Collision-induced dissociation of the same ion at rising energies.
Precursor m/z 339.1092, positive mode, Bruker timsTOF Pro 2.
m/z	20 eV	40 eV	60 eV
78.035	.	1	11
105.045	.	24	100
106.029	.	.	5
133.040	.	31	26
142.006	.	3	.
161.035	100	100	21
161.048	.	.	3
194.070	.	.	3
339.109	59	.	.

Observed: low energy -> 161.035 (C8H5N2O2+) base peak; high energy -> 105.045 (C6H5N2+) base peak.
{"adduct": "[M+H]+", "formula": "C17H14N4O4", "smiles": "COc1ccc(-c2noc(-c3cccc4[nH]c(=O)[nH]c34)n2)cc1OC"}
